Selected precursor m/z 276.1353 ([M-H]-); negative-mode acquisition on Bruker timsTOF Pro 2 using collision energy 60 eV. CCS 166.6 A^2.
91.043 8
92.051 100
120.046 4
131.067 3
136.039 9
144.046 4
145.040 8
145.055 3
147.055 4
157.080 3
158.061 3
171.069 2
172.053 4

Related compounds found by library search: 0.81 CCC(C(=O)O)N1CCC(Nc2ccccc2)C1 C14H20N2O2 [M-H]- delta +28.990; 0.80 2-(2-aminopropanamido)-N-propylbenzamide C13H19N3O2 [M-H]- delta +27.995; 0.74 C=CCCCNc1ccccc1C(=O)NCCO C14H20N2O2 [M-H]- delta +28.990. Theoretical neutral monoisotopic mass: 277.1426. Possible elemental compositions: C14H19N3O3 (-0.2 ppm), C12H21F2N3S (+0.5 ppm), C13H24ClNO3 (-6.8 ppm); 12 CHNOPSFCl formulas within 10 ppm. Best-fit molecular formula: C14H19N3O3. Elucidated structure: CC1(C)COCCN1C(=O)c1cccc(NC(N)=O)c1.
